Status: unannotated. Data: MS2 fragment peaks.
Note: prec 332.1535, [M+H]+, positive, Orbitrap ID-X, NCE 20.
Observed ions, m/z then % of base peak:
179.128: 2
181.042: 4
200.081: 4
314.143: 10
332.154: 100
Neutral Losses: H2O (water) to 314.143
Formula: C16H21N5OS
Groups: amide, pyrrolidine, thiophene, pyrimidine
Smiles: N1(c2cc(NCCNC(=O)c3cccs3)nc(C)n2)CCCC1
